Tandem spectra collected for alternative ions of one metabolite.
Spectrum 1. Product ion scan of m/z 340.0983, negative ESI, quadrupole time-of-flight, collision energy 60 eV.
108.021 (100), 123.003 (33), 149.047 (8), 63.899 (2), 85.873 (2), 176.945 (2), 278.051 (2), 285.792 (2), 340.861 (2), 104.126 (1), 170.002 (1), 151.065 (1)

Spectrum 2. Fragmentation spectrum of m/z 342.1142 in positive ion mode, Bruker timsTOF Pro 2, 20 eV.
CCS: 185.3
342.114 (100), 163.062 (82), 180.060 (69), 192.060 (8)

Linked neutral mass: 341.1056 from 340.0983 as [M-H]-; 341.1069 from 342.1142 as [M+H]+
{"formula": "C15H15N7OS", "fragments": "from the [M+H]+ precursor, 192.060 C9H10N3S+; 180.060 C8H10N3S+; 163.062 C7H7N4O+", "smiles": "CCc1nc(NCCc2nnc3c(=O)[nH]ccn23)c2ccsc2n1"}
